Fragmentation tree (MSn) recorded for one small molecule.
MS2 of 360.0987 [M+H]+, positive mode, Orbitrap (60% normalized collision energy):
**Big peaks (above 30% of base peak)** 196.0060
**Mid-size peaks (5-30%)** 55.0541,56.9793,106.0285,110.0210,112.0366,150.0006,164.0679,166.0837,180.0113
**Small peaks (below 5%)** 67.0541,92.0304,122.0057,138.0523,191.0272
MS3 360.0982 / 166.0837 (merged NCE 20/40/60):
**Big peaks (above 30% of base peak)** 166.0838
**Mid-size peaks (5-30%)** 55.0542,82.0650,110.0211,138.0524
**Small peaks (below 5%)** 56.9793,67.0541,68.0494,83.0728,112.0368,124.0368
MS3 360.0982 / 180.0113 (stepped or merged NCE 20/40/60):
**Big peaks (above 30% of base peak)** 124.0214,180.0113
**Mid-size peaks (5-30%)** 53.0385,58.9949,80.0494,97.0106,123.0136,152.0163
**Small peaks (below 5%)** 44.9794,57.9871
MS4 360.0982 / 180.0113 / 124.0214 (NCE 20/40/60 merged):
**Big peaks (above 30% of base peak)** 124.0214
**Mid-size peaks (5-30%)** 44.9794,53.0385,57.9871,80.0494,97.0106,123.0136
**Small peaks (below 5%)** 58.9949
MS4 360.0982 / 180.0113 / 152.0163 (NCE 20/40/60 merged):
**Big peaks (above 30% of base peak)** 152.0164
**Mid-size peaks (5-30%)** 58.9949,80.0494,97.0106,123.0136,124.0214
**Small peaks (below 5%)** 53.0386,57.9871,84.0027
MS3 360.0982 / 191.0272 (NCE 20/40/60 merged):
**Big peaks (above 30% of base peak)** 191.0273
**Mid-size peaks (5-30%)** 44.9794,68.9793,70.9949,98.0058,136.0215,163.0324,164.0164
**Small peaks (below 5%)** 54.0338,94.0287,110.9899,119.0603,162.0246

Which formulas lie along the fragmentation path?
C15H17F3N3O2S+, minus C8H6N2O2S gives C7H11F3N+
C15H17F3N3O2S+, minus C7H11F3N2 gives C8H6NO2S+, minus C2O2 gives C6H6NS+
C15H17F3N3O2S+, minus C7H11F3N2 gives C8H6NO2S+, minus CO gives C7H6NOS+
C15H17F3N3O2S+, minus C6H10F3NO gives C9H7N2OS+
{"formula": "C15H16F3N3O2S", "smiles": "c1cc(-c2nc(C(=O)NCC3CCN(CC(F)(F)F)C3)cs2)co1"}
